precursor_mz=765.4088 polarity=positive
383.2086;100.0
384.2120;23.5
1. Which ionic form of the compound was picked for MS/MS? [2M+H]+
2. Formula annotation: C21H26N4O3
3. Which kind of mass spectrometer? Bruker timsTOF Pro 2
4. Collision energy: 20 eV
5. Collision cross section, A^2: 273.1
